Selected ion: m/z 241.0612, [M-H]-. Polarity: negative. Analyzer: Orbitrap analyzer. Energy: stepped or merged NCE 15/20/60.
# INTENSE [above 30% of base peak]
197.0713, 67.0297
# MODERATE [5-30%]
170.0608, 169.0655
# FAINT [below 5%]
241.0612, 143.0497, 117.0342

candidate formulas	C7H11N6O2P (+1.5 ppm), C11H12F2N2S (-1.9 ppm), C8H19ClN2S2 (+2.7 ppm), C13H10N2O3 (-2.8 ppm), C13H13ClF2 (+4.5 ppm); 10 CHNOPSFCl formulas within 5 ppm
formula	C13H10N2O3
fragments	197.0713 C12H9N2O-; 67.0297 C3H3N2-
neutral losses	CO2 (carbon dioxide) to 197.0713
smiles	c12ccccc1oc(C(=O)O)c2Cn1cccn1
